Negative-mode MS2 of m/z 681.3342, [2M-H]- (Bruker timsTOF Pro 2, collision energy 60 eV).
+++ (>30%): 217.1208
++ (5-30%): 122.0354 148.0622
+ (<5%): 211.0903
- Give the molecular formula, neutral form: C15H19N9O
- Structural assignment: C1CN(C(=O)NCc2cc[nH]n2)CCN1c1ncnc2c1cnn2C
